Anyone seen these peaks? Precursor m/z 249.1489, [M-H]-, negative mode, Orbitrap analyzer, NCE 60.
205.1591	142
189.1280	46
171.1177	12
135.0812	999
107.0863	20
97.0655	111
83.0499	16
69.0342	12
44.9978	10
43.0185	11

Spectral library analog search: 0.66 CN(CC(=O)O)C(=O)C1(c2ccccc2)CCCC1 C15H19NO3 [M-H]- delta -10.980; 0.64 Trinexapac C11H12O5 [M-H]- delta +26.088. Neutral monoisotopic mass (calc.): 250.1569. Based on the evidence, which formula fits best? C15H22O3. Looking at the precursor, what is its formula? C15H21O3-. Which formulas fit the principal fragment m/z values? 205.1591 C14H21O-; 189.1280 C13H17O-; 135.0812 C9H11O-; 97.0655 C6H9O-. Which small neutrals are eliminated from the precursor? CO2 (carbon dioxide) to 205.1591. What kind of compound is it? Lipids and lipid-like molecules > Prenol lipids > Sesquiterpenoids. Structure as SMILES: C=C(C(=O)O)C1CCC2(C)CCCC(=C)C2C1O.
